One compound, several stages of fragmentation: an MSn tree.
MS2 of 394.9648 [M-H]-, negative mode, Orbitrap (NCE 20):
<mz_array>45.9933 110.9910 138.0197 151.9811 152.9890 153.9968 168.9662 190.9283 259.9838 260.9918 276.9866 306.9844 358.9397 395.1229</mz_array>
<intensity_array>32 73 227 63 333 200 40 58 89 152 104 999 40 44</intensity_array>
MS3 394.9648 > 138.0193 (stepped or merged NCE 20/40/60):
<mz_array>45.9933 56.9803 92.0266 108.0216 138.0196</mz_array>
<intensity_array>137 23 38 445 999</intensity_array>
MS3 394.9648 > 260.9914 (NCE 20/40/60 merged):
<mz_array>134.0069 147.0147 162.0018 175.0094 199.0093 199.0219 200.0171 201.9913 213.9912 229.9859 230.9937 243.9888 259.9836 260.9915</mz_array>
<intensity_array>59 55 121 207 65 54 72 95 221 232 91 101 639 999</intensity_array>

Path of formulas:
C14H7N2O8S2- -(C8H3NO5S2)-> C6H4NO3-
formula	C14H8N2O8S2
smiles	O=C(O)c1cc(SSc2ccc([N+](=O)[O-])c(C(=O)O)c2)ccc1[N+](=O)[O-]
